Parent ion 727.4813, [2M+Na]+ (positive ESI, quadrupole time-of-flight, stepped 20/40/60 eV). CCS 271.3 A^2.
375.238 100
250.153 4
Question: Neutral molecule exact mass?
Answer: 352.2474
Question: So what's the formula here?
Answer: C18H32N4O3
Question: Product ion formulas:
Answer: 375.238 C18H32N4NaO3+, 250.153 C11H21N3NaO2+
Question: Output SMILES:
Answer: CC1CN(C(=O)CN2CCN(C(=O)NC3CCCCC3)CC2)CCO1
Question: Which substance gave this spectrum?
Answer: N-cyclohexyl-4-[2-(2-methylmorpholin-4-yl)-2-oxoethyl]piperazine-1-carboxamide
